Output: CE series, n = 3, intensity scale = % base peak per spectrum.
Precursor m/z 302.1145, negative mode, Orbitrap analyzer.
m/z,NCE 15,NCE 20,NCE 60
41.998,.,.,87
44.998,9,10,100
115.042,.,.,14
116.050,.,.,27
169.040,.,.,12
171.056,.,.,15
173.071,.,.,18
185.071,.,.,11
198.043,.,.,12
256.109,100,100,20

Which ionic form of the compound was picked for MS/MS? [M+HCOO]-. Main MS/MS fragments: 256.109 C14H14N3O2-, 198.043 C11H6N2O2-, 185.071 C11H9N2O-, 173.071 C10H9N2O-, 171.056 C10H7N2O-, 169.040 C10H5N2O-, 116.050 C8H6N-, 115.042 C8H5N-. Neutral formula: C14H15N3O2. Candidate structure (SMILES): O=C1CN(C(=O)c2ccc3cc[nH]c3c2)CCCN1.
